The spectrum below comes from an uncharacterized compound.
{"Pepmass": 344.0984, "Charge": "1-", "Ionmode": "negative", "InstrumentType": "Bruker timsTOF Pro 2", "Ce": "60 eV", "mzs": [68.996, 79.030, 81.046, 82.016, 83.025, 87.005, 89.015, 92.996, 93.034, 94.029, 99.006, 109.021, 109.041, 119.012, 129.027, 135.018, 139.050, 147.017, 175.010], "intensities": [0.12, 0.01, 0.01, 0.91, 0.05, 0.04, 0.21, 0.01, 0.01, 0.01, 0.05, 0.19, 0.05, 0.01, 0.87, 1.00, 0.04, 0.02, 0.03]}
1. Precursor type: [M-H]-
2. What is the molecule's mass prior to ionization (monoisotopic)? 345.1049
3. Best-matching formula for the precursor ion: C13H13F3N5O3-
4. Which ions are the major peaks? 135.018 C4H2F3N2-, 129.027 C5H3F2N2-, 109.041 C5H5N2O-, 109.021 C5H2FN2-, 89.015 C5HN2-, 83.025 C3H3N2O-, 68.996 CF3-
5. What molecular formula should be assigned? C13H14F3N5O3
6. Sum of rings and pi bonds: 8
7. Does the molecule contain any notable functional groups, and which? amide, pyrazole, trifluoromethyl
8. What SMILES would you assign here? O=C(Cn1ccc(C(F)(F)F)n1)NC1COCC1Oc1cn[nH]c1
